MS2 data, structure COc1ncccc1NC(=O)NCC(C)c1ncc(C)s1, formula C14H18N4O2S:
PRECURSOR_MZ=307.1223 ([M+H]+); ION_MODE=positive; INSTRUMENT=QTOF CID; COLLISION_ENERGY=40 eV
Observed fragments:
MAJOR (>30%) at m/z 128.053 [C6H10NS+]	140.053 [C7H10NS+]	183.059 [C8H11N2OS+].
MODERATE (5-30%) at m/z 73.011	110.048 [C5H6N2O+]	112.022 [C5H6NS+]	125.071 [C6H9N2O+]	127.045 [C6H9NS+]	136.027 [C6H4N2O2+]	142.049	151.051 [C7H7N2O2+].
MINOR (<5%) at m/z 157.080 [C7H13N2S+].
Collision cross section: 171.1
